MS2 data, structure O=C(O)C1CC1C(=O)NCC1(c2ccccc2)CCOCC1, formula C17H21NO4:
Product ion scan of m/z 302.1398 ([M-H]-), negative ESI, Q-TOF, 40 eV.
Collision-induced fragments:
123.0318;9 = C6H5NO2-
131.0866;12 = C10H11-
141.0718;2 = C11H9-
159.0811;7 = C11H11O-
161.0970;100 = C11H13O-
258.1503;4 = C16H20NO2-
284.1284;6 = C17H18NO3-
302.1384;3 = C17H20NO4-
Ion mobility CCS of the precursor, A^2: 172.2
